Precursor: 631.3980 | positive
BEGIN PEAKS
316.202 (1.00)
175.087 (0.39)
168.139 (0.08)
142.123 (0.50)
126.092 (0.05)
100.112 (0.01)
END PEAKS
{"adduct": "[2M+H]+", "formula": "C18H25N3O2", "precursor_ion": "C36H51N6O4+", "fragments": "316.202 C18H26N3O2+; 175.087 C10H11N2O+; 168.139 C10H18NO+; 142.123 C8H16NO+; 126.092 C7H12NO+", "smiles": "CC(CC(=O)N1CCCCCC1)Nc1ccc2c(c1)C(=O)NC2", "instrument": "Bruker timsTOF Pro 2", "collision_energy": "stepped 20/40/60 eV", "ccs": "251.8"}
